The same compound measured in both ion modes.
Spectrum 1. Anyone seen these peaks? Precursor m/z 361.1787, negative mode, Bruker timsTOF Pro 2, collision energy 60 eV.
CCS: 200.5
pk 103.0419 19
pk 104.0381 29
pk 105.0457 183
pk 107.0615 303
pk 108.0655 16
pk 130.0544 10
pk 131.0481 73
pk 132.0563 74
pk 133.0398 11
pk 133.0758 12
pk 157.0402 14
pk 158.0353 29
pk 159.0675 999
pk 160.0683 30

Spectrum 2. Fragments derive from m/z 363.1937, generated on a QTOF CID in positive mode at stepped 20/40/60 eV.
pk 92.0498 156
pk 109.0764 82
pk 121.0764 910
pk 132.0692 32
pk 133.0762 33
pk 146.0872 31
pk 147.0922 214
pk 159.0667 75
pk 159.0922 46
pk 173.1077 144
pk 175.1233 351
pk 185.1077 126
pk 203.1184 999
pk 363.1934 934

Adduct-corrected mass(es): 362.1860 from 361.1787 as [M-H]-, 362.1864 from 363.1937 as [M+H]+.
Formula: C20H22N6O
Fragments: from the [M+H]+ precursor, 203.1184 C12H15N2O+; 175.1233 C11H15N2+; 147.0922 C9H11N2+; 121.0764 C7H9N2+; 92.0498 C6H6N+
Smiles: Cc1ccc(N2CCC(C(=O)Nc3ccc(-n4nccn4)cc3)CC2)nc1
